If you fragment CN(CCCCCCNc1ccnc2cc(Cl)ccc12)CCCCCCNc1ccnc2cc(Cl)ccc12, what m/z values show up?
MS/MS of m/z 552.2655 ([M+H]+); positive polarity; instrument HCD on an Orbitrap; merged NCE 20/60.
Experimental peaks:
55.0543 13 C4H7+
58.0652 4 C3H8N+
112.1120 5 C7H14N+
114.1278 10 C7H16N+
126.1277 4 C8H16N+
155.0604 2 C10H7N2+
156.0682 6 C10H8N2+
164.0263 13 C9H7ClN+
166.0419 2
178.0294 9 C9H7ClN2+
179.0372 60 C9H8ClN2+
191.0372 23 C10H8ClN2+
192.0450 10 C10H9ClN2+
196.2061 11 C13H26N+
205.0529 26 C11H10ClN2+
219.0685 8 C12H12ClN2+
261.1154 100 C15H18ClN2+
292.1577 3 C16H23ClN3+
374.2355 3 C22H33ClN3+
552.2659 16 C31H40Cl2N5+
